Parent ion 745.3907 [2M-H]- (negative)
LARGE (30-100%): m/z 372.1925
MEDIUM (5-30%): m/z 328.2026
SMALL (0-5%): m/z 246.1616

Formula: C20H27N3O4
Name: 1-({3-[2-(azepan-1-yl)acetamido]phenyl}carbamoyl)cyclobutane-1-carboxylic acid
Smiles: O=C(CN1CCCCCC1)Nc1cccc(NC(=O)C2(C(=O)O)CCC2)c1
Instrument: Bruker timsTOF Pro 2
Collision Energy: 20 eV
Ccs: 277.0
